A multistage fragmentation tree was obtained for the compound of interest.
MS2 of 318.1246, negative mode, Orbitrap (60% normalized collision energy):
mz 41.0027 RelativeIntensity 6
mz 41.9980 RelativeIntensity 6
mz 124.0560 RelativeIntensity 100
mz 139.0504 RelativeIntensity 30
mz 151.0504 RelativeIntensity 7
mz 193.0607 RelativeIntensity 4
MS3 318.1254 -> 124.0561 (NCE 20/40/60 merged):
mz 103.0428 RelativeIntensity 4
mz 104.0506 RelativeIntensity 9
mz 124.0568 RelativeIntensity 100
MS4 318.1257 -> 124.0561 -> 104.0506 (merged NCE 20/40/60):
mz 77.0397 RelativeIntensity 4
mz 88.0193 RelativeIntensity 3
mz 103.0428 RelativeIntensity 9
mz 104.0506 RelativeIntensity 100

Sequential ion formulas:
C16H17FN3O3- -(C9H10N2O3)-> C7H7FN- -(FH)-> C7H6N-
ADDUCT: [M-H]-
FORMULA: C16H18FN3O3
SMILES: Cc1ccc(NC(=O)CCc2c(C)[nH]c(=O)n(C)c2=O)cc1F
